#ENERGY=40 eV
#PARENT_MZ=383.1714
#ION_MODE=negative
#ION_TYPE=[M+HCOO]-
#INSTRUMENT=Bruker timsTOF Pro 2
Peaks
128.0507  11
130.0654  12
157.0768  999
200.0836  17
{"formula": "C19H22N4O2", "groups": "urea; benzene ring; pyridine", "smiles": "CCc1noc(CC)c1CNC(=O)NCc1ccc2ncccc2c1"}
